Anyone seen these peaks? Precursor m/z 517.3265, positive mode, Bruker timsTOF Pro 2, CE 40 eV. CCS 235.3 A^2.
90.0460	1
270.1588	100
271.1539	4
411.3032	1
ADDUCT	[2M+Na]+
NEUTRAL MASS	247.1685
FORMULA	C14H21N3O
PRECURSOR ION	C28H42N6NaO2+
FRAGMENTS	270.1588 C14H21N3NaO+
SMILES	C1CCCN(C(=O)c2ccnc(N(C)C)c2)CC1
